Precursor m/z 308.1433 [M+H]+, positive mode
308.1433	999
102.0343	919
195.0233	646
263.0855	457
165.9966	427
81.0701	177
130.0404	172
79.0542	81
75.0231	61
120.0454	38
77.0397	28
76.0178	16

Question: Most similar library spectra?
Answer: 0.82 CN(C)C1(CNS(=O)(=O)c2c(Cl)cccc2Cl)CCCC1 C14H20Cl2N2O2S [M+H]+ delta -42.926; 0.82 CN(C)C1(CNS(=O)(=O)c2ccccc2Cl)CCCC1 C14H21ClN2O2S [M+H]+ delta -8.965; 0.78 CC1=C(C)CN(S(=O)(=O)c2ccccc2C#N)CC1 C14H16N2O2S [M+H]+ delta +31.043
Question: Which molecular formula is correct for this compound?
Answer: C15H21N3O2S
Question: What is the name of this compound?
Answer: 4-cyano-N-{[1-(dimethylamino)cyclopentyl]methyl}benzene-1-sulfonamide
Question: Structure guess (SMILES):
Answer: CN(C)C1(CNS(=O)(=O)c2ccc(C#N)cc2)CCCC1
Question: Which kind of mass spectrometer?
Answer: Bruker timsTOF Pro 2
Question: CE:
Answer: stepped 20/40/60 eV
Question: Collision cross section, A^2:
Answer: 175.0
